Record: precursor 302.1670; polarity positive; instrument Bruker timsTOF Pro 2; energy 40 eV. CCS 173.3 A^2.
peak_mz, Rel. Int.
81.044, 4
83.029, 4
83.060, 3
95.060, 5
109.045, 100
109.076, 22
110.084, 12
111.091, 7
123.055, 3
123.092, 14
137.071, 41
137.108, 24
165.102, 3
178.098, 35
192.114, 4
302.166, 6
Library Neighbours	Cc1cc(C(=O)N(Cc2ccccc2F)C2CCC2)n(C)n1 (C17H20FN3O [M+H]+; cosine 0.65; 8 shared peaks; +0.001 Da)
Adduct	[M+H]+
Neutral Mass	301.1590
Formula	C17H20FN3O
Precursor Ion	C17H21FN3O+
Fragments	178.098 C9H12N3O+, 137.071 C7H9N2O+, 110.084 C6H10N2+, 109.076 C6H9N2+, 109.045 C7H6F+
Smiles	CCc1cc(C(=O)N(Cc2cccc(F)c2)C2CC2)n(C)n1
